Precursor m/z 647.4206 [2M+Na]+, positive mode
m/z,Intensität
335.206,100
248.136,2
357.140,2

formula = C15H28N4O3
precursor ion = C30H56N8NaO6+
fragments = 335.206 C15H28N4NaO3+
instrument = Bruker timsTOF Pro 2
collision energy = 40 eV
ccs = 247.8
